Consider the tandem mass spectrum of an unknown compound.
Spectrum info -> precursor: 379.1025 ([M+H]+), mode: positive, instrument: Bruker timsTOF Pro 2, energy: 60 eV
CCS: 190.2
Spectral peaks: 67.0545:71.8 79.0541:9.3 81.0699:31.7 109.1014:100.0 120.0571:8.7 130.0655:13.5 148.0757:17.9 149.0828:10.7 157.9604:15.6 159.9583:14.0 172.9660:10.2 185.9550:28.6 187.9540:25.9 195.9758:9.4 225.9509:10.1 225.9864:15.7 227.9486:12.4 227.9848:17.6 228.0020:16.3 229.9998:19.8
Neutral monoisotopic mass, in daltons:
378.0943
What's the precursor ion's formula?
C18H24BrN2O2+
For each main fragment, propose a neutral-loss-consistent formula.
228.0020 C9H11BrNO+; 225.9864 C9H9BrNO+; 185.9550 C6H5BrNO+; 157.9604 C5H5BrN+; 148.0757 C9H10NO+; 109.1014 C8H13+; 81.0699 C6H9+; 67.0545 C5H7+
The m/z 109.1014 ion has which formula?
C8H13+
From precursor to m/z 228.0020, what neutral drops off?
C9H13NO
Give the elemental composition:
C18H23BrN2O2
RDB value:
8
Q: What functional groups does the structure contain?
amide, pyridine, aryl bromide
Compound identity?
rac-(2R,3R)-N-{bicyclo[2.2.2]octan-1-yl}-2-(5-bromopyridin-3-yl)oxolane-3-carboxamide
Canonical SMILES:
O1CCC(C(=O)NC23CCC(CC2)CC3)C1c1cncc(Br)c1
